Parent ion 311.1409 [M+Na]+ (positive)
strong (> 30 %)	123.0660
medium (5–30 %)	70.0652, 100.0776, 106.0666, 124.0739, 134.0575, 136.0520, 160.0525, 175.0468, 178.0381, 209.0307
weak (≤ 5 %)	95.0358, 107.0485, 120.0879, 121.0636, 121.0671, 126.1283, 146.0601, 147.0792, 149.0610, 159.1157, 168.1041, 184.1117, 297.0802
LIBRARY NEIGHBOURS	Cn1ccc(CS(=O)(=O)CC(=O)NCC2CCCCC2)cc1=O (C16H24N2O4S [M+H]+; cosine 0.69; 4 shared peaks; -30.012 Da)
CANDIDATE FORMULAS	C13H22ClFN4 (-0.1 ppm), C13H24N2O3S (+3.2 ppm), C9H23F2N4O2P (-3.4 ppm), C10H22F2N2O5 (+6.9 ppm); 18 CHNOPSFCl formulas within 10 ppm
FORMULA	C13H24N2O3S
PRECURSOR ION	C13H24N2NaO3S+
FRAGMENTS	124.0739 C5H11NNaO+; 123.0660 C5H10NNaO+; 100.0776 C5H10NO+; 70.0652 C4H8N+
DIAGNOSTIC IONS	70.0652 = pyrrolinium (proline/pyrrolidine immonium)
RDBE	3
SMILES	CC(C(=O)N(C)C)S(=O)(=O)N1CCC(CC2CC2)C1
NAME	2-{[3-(cyclopropylmethyl)pyrrolidin-1-yl]sulfonyl}-N,N-dimethylpropanamide
INSTRUMENT	Bruker timsTOF Pro 2
COLLISION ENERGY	40 eV
CCS	178.4
